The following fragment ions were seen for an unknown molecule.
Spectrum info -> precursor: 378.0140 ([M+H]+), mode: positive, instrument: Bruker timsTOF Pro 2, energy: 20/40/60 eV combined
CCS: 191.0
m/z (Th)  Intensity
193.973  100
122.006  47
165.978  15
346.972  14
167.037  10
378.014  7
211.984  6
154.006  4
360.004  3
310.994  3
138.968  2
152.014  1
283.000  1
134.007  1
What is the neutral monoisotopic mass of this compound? 377.0059. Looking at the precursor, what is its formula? C16H13ClN3O2S2+. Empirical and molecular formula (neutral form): C16H12ClN3O2S2. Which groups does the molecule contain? amide, benzene ring, thiophene, thiazole, aryl chloride. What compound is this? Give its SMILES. CNC(=O)c1ccc(Cl)c(NC(=O)c2csc(-c3cccs3)n2)c1.
